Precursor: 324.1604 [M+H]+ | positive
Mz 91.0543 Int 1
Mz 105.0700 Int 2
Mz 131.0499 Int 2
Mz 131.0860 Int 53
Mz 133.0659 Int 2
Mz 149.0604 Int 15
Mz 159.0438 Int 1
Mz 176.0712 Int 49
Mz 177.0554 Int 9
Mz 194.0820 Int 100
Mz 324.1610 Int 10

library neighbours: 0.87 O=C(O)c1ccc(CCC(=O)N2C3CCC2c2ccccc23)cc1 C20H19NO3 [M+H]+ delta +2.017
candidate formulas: C20H21NO3 (+3.0 ppm), C18H23F2NS (+3.7 ppm), C12H26ClN5OS (-4.8 ppm), C15H27F2NS2 (-6.7 ppm), C13H18FN7O2 (+7.8 ppm); 32 CHNOPSFCl formulas within 10 ppm
formula: C20H21NO3
fragments: 194.0820 C10H12NO3+; 177.0554 C10H9O3+; 176.0712 C10H10NO2+; 149.0604 C9H9O2+; 131.0860 C10H11+
smiles: CC1(NC(=O)CCc2ccc(C(=O)O)cc2)Cc2ccccc2C1
instrument: Bruker timsTOF Pro 2
collision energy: 20 eV
ccs: 175.7
